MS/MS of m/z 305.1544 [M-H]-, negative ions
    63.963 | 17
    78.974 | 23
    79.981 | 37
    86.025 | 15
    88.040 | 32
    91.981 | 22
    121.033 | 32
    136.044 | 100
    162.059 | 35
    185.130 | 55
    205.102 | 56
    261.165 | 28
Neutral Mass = 306.1613
Formula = C13H26N2O4S
Fragments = 205.102 C8H17N2O2S-, 185.130 C9H17N2O2-, 136.044 C4H10NO2S-
Smiles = CCCCS(=O)(=O)N1CCCC(N(C)CC(=O)O)CC1
Instrument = Bruker timsTOF Pro 2
Collision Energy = 40 eV
Ccs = 169.3
